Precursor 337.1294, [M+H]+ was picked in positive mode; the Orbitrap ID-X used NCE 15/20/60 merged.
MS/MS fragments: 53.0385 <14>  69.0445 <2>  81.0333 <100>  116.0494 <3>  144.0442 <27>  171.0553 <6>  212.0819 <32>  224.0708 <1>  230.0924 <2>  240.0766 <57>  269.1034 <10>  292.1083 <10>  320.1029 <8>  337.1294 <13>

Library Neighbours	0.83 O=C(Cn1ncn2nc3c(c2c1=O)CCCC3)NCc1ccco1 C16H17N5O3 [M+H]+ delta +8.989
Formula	C18H16N4O3
Fragments	240.0766 C13H10N3O2+; 212.0819 C12H10N3O+; 81.0333 C5H5O+
Smiles	Cc1nnc(-c2cc3ccccc3n2CC(=O)NCc2ccco2)o1
